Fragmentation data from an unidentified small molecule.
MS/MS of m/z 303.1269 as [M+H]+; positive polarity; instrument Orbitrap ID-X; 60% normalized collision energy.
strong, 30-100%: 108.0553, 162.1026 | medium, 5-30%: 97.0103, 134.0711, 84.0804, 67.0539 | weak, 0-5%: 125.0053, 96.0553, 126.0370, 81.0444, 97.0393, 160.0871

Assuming [M+H]+, what neutral mass results? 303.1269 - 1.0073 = 302.1196 Da.
19 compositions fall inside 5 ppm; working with C15H18N4OS (-1.7 ppm; RDBE 9).
Main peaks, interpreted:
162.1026 C9H12N3+, loss of C6H7NOS
134.0711 C7H8N3+, loss of C8H11NOS
108.0553 C5H6N3+, loss of C10H13NOS
97.0103 C5H5S+, loss of C10H14N4O
84.0804 C5H10N+, loss of C10H9N3OS
Structural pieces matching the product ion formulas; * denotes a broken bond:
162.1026 *CC1CCCN1c1ncccn1
134.0711 *CCCN(*)c1ncccn1
108.0553 *CN(*)c1ncccn1
97.0103 *Cc1ccsc1
On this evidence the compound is N-{[1-(pyrimidin-2-yl)pyrrolidin-2-yl]methyl}-2-(thiophen-3-yl)acetamide (C15H18N4OS), SMILES O=C(Cc1ccsc1)NCC1CCCN1c1ncccn1.
